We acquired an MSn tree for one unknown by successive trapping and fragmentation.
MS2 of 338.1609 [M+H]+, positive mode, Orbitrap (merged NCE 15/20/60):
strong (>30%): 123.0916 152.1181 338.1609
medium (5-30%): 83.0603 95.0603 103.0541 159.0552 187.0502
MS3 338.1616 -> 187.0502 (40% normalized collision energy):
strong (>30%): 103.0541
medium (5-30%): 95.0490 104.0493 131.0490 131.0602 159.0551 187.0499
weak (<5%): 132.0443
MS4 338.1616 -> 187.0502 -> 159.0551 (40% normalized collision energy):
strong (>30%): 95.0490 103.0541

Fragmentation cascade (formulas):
C18H20N5O2+ -(C8H13N3)-> C10H7N2O2+ -(CO)-> C9H7N2O+
Q: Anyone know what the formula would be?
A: C18H19N5O2
Q: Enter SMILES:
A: Cn1ccnc1C1CCN(C(=O)Cc2n[nH]c(=O)c3ccccc23)C1
